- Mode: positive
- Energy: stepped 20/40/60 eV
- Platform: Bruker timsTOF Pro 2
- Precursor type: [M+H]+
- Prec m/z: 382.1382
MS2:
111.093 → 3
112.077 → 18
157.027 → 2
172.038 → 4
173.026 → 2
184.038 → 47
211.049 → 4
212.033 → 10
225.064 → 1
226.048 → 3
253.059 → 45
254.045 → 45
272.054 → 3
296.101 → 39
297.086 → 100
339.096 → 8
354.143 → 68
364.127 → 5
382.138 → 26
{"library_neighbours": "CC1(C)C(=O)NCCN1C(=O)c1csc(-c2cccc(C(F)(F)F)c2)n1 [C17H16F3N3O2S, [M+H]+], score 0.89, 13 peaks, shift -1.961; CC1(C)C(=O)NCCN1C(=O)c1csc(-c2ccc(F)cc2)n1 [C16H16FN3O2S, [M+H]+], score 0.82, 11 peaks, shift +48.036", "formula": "C18H18F3N3O3", "precursor_ion": "C18H19F3N3O3+", "neutral_losses": "H2O (water) to 364.127; CO (carbon monoxide) to 354.143", "smiles": "C(=O)(c1nc(-c2cccc(C(F)(F)F)c2)oc1C)N1CCNC(=O)C1(C)C"}
